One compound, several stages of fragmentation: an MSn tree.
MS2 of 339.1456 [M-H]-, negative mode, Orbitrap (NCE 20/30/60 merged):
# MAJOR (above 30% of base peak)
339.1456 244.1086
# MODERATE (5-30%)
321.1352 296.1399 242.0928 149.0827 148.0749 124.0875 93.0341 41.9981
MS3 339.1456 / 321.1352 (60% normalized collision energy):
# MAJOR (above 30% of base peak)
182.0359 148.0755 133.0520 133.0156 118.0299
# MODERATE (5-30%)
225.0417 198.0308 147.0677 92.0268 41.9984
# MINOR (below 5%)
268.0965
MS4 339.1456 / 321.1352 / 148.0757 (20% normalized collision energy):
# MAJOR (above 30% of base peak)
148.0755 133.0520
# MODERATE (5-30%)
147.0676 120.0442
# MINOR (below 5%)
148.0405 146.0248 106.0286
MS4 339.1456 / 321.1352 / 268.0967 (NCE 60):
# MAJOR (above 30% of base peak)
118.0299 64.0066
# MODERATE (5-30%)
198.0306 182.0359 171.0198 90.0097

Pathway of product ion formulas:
C18H19N4O3-, minus H2O gives C18H17N4O2-, minus C11H9O2 gives C7H8N4-
C18H19N4O3-, minus H2O gives C18H17N4O2-, minus C4H5 gives C14H12N4O2-
Molecular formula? C18H20N4O3
Structure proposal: C#CCCOc1ccc(C(=O)Nc2c(C(N)=O)n[nH]c2C(C)C)cc1
